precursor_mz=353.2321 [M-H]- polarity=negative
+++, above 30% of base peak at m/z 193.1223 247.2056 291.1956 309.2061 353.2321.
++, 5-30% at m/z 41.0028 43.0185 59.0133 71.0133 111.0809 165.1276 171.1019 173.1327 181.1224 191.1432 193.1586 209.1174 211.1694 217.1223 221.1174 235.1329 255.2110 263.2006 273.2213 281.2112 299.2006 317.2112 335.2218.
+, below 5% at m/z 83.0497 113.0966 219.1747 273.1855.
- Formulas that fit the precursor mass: C15H35ClN4O3 (-1.1 ppm), C20H34O5 (-3.5 ppm), C16H30N6O3 (+4.1 ppm); 12 CHNOPSFCl formulas within 5 ppm
- Empirical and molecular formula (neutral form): C20H34O5
- Label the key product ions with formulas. 309.2061 C18H29O4-; 291.1956 C18H27O3-; 247.2056 C17H27O-; 209.1174 C12H17O3-; 193.1223 C12H17O2-
- Substructures: carboxylic acid; alcohol
- Annotation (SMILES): CCCCCC(O)C=CC1C(O)CC(O)C1CC=CCCCC(=O)O
- Identified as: (Z)-7-[(1R,3R,5S)-3,5-dihydroxy-2-[(E,3S)-3-hydroxyoct-1-enyl]cyclopentyl]hept-5-enoic acid
- MS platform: Orbitrap ID-X
- Which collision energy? NCE 30%
